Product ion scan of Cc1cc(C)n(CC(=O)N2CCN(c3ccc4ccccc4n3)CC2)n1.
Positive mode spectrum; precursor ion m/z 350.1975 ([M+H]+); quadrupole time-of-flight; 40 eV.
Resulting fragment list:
82.066 3 C5H8N+
109.076 100 C6H9N2+
128.050 3 C9H6N+
137.071 32 C7H9N2O+
145.077 6 C9H9N2+
169.077 2 C11H9N2+
171.092 45 C11H11N2+
180.114 8 C9H14N3O+
185.072 3
197.108 7 C13H13N2+
214.134 29 C13H16N3+
224.118 2 C14H14N3+
